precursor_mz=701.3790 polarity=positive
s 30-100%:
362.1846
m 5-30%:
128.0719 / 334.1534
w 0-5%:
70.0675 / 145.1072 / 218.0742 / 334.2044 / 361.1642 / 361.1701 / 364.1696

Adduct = [2M+Na]+
Formula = C20H25N3O2
Precursor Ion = C40H50N6NaO4+
Fragments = 362.1846 C20H25N3NaO2+; 334.1534 C18H21N3NaO2+
Groups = amide; benzene ring; pyrimidine
Smiles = CC(C)CC1(C(=O)Nc2cccc(Cn3cccnc3=O)c2)CCC1
Instrument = Bruker timsTOF Pro 2
Collision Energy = 60 eV
Ccs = 255.1
